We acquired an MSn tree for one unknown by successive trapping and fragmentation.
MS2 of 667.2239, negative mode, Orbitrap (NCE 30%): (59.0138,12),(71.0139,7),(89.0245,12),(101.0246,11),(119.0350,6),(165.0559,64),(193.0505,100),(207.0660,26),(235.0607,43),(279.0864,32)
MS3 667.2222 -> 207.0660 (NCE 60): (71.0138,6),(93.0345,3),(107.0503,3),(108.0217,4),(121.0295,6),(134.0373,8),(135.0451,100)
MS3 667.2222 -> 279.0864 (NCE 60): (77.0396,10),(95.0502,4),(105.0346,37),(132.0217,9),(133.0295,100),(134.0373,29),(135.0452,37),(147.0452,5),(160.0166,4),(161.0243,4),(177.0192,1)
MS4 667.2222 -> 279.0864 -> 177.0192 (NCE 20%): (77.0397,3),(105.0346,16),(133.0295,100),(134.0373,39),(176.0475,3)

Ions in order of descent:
C31H39O16- -(C20H28O12)-> C11H11O4-
C31H39O16- -(C17H24O10)-> C14H15O6- -(C5H10O2)-> C9H5O4-
Ion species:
[M-H]-
Give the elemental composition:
C31H40O16
State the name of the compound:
Scropheanoside I
Which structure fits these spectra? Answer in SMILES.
COc1ccc(C=CC(=O)OC2C(C)OC(OC3C=C(CO)C4C(OC5OC(CO)C(O)C(O)C5O)OC=CC34)C(O)C2O)cc1O
